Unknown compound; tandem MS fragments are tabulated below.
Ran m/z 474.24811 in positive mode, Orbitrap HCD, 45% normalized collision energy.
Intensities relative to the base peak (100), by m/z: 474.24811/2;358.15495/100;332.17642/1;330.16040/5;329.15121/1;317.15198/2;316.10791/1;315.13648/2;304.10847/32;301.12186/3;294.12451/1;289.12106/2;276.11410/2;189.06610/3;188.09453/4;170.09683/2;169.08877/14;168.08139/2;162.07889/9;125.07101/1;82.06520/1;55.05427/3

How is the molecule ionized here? [M+H]+
Enter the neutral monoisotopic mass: 473.2427
Deduce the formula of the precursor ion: C27H32N5O3+
Major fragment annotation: 358.15495 C22H20N3O2+; 330.16040 C21H20N3O+; 304.10847 C18H14N3O2+; 189.06610 C10H9N2O2+; 169.08877 C12H11N+; 162.07889 C9H10N2O+; 55.05427 C4H7+
Peak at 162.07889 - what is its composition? C9H10N2O+
Going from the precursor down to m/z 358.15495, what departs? C5H12N2O
Q: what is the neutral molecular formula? C27H31N5O3
Unsaturation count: 15
Notes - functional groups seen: amide, alcohol, methoxy, primary amine, benzene ring, indole, piperidine
Please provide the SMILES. n1c(-c2cc3ccccc3n2CC2CC2)n(C)c2c(OC)cc(C(=O)N3CCC(O)C(N)C3)cc12
